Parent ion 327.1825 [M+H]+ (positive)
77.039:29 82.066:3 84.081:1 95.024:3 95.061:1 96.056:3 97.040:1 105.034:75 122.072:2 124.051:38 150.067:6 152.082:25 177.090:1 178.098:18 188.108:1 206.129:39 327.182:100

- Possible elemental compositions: C16H27N2O3P (-2.2 ppm), C18H22N4O2 (+2.9 ppm), C18H30OS2 (+4.3 ppm), C11H19FN10O (+7.6 ppm); 32 CHNOPSFCl formulas within 10 ppm
- Based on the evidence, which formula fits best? C18H22N4O2
- Exercise: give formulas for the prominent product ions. 206.129 C11H16N3O+, 124.051 C5H6N3O+, 105.034 C7H5O+
- Precursor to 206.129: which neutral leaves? C7H7NO
- Which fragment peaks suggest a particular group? 105.034 = benzoyl; 77.039 = phenyl
- Which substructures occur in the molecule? amide, benzene ring, piperidine
- Report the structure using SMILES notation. CCOc1cncc(N2CCC(NC(=O)c3ccccc3)CC2)n1
- MS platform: Bruker timsTOF Pro 2
- Collision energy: stepped 20/40/60 eV
- Collision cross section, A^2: 185.9
